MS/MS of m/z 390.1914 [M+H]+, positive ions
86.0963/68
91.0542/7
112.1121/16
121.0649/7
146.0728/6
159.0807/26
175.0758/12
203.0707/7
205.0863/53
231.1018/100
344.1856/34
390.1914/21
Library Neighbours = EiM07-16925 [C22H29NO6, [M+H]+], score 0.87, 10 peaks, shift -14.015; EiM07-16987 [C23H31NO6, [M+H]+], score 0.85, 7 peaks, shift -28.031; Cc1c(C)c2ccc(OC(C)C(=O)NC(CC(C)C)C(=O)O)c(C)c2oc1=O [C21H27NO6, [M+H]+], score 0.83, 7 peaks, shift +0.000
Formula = C21H27NO6
Fragments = 231.1018 C14H15O3+, 205.0863 C12H13O3+, 86.0963 C5H12N+
Class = Carboxylic acids and derivatives
Smiles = c1cc(OC(C)C(=O)NC(CC(C)C)C(=O)O)c(C)c2oc(=O)cc(CC)c12
Name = EiM07-16861
Instrument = Orbitrap ID-X
Collision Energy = NCE 20/30/60 merged
